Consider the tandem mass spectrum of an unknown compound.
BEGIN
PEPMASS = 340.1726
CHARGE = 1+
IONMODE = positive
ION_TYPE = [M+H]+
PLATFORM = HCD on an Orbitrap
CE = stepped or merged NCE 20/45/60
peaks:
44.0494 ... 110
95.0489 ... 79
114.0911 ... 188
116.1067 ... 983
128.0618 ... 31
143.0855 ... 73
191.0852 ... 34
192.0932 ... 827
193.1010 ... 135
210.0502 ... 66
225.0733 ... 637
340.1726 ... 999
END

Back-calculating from [M+H]+, 340.1726 - 1.0073 yields a neutral mass of 339.1653 Da.
Note: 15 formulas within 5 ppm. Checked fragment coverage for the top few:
C13H21N7O4 -0.5 ppm, 69%
C21H25NOS -1.1 ppm, 98%
C15H24F3NO4 -1.2 ppm, 65%
The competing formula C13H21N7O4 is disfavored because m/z 192.0932, explained by C21H25NOS as C15H12+, is not a subformula ion of it.
Fragment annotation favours C21H25NOS, with a -1.1 ppm error and RDBE of 10.
Explaining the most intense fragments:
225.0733 C15H13S+, loss of C6H13NO
210.0502 C14H10S+, loss of C7H16NO
193.1010 C15H13+, loss of C6H13NOS
192.0932 C15H12+, loss of C6H14NOS
143.0855 C11H11+, loss of C10H15NOS
116.1067 C6H14NO+, loss of C15H12S
114.0911 C6H12NO+, loss of C15H14S
95.0489 C6H7O+, loss of C15H19NS
44.0494 C2H6N+, loss of C19H20OS
Substructures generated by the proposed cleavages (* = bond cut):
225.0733 *C1c2ccccc2CSc2ccc(C)cc21
210.0502 *c1ccc2c(c1)C(*)c1ccccc1CS2
116.1067 *OC1CCN(C)CC1
114.0911 *OC1CCN(C)CC1
Best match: Cc1ccc2c(c1)C(OC1CCN(C)CC1)c1ccccc1CS2 [C21H25NOS]
